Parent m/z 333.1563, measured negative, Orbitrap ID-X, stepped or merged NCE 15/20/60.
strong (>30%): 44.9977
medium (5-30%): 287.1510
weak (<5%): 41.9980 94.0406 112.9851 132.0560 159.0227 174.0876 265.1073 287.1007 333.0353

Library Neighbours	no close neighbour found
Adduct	[M+HCOO]-
Neutral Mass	288.1586
Formula	C15H20N4O2
Precursor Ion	C16H21N4O4-
Fragments	287.1510 C15H19N4O2-
Rdbe	8
